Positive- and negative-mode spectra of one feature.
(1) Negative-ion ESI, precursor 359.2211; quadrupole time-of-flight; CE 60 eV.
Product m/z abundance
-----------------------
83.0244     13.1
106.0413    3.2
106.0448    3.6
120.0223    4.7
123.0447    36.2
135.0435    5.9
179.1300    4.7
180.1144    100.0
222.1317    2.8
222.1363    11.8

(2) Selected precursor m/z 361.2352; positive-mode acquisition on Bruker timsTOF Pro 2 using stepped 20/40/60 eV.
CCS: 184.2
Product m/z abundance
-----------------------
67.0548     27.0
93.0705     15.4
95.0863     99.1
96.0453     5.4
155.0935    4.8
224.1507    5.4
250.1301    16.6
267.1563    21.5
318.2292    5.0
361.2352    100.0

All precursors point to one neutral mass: 360.2284 from 359.2211 as [M-H]-, 360.2279 from 361.2352 as [M+H]+.
formula	C18H28N6O2
fragments	from the [M-H]- precursor, 222.1363 C10H16N5O-, 180.1144 C9H14N3O-, 179.1300 C9H15N4-, 106.0413 C5H4N3-, 83.0244 C3H3N2O-
smiles	CN(Cc1cc(=O)[nH]c(N)n1)C1CCN(C(=O)NC(C2CC2)C2CC2)C1
